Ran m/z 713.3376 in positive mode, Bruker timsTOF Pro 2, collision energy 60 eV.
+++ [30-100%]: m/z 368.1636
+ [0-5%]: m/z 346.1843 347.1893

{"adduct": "[2M+Na]+", "neutral_mass": "345.1740", "formula": "C20H24FNO3", "fragments": "368.1636 C20H24FNNaO3+", "rdbe": "9"}
